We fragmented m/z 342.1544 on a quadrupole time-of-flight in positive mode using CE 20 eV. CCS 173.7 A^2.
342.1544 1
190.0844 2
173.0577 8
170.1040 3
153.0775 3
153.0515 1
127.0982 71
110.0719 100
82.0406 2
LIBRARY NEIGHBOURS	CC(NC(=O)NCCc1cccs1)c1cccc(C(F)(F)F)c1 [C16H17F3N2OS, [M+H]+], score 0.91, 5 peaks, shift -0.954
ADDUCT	[M+H]+
NEUTRAL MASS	341.1463
FORMULA	C15H18F3N5O
SMILES	n1(CC)ncc(CNC(=O)NC(C)c2ccccc2C(F)(F)F)n1
